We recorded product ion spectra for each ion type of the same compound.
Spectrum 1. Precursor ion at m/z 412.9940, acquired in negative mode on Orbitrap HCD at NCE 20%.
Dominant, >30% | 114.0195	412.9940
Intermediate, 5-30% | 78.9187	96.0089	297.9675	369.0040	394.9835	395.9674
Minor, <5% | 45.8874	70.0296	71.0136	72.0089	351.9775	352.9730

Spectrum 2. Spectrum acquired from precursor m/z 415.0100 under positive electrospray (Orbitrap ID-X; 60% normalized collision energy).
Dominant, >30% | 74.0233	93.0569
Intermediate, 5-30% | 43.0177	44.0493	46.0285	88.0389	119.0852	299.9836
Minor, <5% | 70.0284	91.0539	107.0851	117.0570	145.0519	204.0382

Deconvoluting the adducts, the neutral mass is 414.0013 from 412.9940 as [M-H]-, 414.0027 from 415.0100 as [M+H]+.
Which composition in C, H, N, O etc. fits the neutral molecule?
C16H13BrF2N2O4
Fragment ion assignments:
from the [M-H]- precursor, 395.9674 C16H9BrF2NO4-; 394.9835 C16H10BrF2N2O3-; 114.0195 C4H4NO3-; 96.0089 C4H2NO2-; 78.9187 Br-
Give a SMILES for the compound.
NC(CC(=O)Nc1ccc(Oc2cc(F)c(F)cc2Br)cc1)C(=O)O
